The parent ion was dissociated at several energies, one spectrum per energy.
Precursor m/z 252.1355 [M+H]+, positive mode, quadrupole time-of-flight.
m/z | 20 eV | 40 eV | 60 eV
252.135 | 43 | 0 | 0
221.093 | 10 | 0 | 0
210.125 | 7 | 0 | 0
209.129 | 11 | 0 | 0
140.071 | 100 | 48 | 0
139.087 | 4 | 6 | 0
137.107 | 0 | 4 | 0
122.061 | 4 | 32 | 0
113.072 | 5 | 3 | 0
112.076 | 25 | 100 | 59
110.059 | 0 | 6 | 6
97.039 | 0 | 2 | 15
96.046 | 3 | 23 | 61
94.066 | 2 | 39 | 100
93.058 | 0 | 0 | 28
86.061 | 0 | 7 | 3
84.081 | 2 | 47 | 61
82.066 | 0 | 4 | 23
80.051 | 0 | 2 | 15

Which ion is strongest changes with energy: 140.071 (C7H10NO2+) at the low end, 94.066 (C6H8N+) at the high end.
Annotate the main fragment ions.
209.129 C11H17N2O2+; 140.071 C7H10NO2+; 122.061 C7H8NO+; 112.076 C6H10NO+; 97.039 C4H5N2O+; 96.046 C5H6NO+; 94.066 C6H8N+; 93.058 C6H7N+
Empirical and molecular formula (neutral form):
C12H17N3O3
SMILES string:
Cc1noc(C)c1NC(=O)C1CCN(C)C(=O)C1
